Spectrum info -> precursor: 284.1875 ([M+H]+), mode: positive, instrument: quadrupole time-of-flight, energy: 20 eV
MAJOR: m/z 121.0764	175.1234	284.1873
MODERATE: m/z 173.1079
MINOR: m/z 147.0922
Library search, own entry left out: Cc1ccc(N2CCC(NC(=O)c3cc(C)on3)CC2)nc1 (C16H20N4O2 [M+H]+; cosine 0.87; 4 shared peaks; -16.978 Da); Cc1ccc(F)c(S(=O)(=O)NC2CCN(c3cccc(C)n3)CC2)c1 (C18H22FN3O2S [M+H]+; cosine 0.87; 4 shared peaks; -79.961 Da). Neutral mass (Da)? 283.1797. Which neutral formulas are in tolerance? C16H21N5 (+1.9 ppm), C12H26FNO5 (+2.6 ppm), C10H26ClN5O2 (+9.6 ppm); 11 CHNOPSFCl formulas within 10 ppm. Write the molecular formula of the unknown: C16H21N5. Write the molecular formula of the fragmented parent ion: C16H22N5+. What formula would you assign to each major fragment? 175.1234 C11H15N2+; 173.1079 C11H13N2+; 121.0764 C7H9N2+. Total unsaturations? 9. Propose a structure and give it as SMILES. Cc1cccc(N2CCC(N(C)c3cccnn3)CC2)n1. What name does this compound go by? N-methyl-N-[1-(6-methylpyridin-2-yl)piperidin-4-yl]pyridazin-3-amine.
